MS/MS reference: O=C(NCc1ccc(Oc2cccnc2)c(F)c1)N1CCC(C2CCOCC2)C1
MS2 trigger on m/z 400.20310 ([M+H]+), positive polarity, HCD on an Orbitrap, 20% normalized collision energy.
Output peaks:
156.13810:38[C9H18NO+] 182.11758:5[C10H16NO2+] 190.06623:5[C11H9FNO+] 202.06630:14[C12H9FNO+] 245.07248:3[C13H10FN2O2+] 400.20307:100[C22H27FN3O3+]
